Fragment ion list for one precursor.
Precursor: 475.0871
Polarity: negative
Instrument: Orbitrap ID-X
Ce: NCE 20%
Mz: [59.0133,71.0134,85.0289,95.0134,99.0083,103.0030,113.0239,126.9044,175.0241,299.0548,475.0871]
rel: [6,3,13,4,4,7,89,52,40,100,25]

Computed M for [M-H]-: 475.0871 + 1.0073 = 476.0944
Mass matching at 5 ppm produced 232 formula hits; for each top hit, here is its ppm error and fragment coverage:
C21H15F3N4O6 0.0 ppm, 84%
C16H21N4O11P -0.1 ppm, 84%
C19H12N10O6 +0.5 ppm, 84%
C22H20O12 -2.3 ppm, 84%
Tied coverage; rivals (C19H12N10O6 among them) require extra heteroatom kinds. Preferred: C22H20O12, -2.3 ppm, RDBE 13.
Fragment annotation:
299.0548 C16H11O6-, loss of an anhydro-hexuronic acid (C6H8O6)
175.0241 C6H7O6-, loss of C16H12O6; glucuronate minus water
113.0239 C5H5O3-, loss of C17H14O9; hexuronic-acid or hexose ring fragment
103.0030 C3H3O4-, loss of C19H16O8
99.0083 C4H3O3-, loss of C18H16O9
85.0289 C4H5O2-, loss of C18H14O10
59.0133 C2H3O2-, loss of C20H16O10; acetate or sugar cross-ring ion
Identify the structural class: Flavonoid glycosides
Top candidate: DiosMetin 7-O-beta-D-Glucuronide, C22H20O12, SMILES c1(OC2OC(C(=O)O)C(O)C(O)C2O)cc(O)c2c(=O)cc(-c3ccc(OC)c(O)c3)oc2c1
